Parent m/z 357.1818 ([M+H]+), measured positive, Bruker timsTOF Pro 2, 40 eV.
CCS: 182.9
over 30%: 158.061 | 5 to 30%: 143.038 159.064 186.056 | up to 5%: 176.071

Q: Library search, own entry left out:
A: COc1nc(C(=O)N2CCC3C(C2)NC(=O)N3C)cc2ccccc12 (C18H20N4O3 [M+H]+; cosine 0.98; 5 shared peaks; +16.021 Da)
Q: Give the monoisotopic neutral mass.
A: 356.1736
Q: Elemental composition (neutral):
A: C20H24N2O4
Q: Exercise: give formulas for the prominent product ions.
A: 186.056 C11H8NO2+; 158.061 C10H8NO+; 143.038 C9H5NO+
Q: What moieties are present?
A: amide, methoxy, benzene ring, pyridine, morpholine
Q: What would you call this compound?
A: 9-(1-methoxyisoquinoline-3-carbonyl)-7,7-dimethyl-2,6-dioxa-9-azaspiro[4.5]decane
Q: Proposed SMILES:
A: COc1nc(C(=O)N2CC(C)(C)OC3(CCOC3)C2)cc2ccccc12
